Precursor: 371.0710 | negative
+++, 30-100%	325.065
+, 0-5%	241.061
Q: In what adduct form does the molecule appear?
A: [M+HCOO]-
Q: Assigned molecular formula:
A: C17H14N2O3S
Q: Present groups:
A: amide; benzene ring; furan; thiophene
Q: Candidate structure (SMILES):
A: O=C(NCc1ccco1)c1cccc(NC(=O)c2cccs2)c1
Q: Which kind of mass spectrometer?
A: Orbitrap ID-X
Q: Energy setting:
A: NCE 15
